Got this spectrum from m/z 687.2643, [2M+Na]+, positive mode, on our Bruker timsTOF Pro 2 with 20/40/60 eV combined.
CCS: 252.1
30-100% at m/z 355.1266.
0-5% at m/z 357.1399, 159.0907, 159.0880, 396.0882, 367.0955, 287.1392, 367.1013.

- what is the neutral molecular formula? C17H20N2O5
- Substructures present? carboxylic acid, amide, imide, benzene ring
- Best-matching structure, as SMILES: CCC(CC)(CNC(=O)c1ccc2c(c1)C(=O)N(C)C2=O)C(=O)O
- Which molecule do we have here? 2-ethyl-2-{[(2-methyl-1,3-dioxo-2,3-dihydro-1H-isoindol-5-yl)formamido]methyl}butanoic acid
